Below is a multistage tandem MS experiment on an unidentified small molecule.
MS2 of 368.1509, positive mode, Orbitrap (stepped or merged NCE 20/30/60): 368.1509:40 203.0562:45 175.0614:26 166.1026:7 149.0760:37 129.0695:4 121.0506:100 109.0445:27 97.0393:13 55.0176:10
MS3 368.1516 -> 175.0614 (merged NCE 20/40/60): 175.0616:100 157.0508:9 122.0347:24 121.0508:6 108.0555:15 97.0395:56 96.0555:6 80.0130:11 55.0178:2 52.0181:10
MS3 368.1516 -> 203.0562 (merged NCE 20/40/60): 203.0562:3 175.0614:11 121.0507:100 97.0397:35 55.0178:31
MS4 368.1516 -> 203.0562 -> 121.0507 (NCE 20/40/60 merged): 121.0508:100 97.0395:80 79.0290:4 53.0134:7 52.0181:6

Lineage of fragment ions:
C19H19FN5O2+ -(C11H12FNO)-> C8H7N4O+
C19H19FN5O2+ -(C10H12FN)-> C9H7N4O2+ -(C4H2O2)-> C5H5N4+
{"adduct": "[M+H]+", "formula": "C19H18FN5O2", "smiles": "O=C(CCc1nc(-c2ncccn2)no1)N1CCCC1c1cccc(F)c1"}
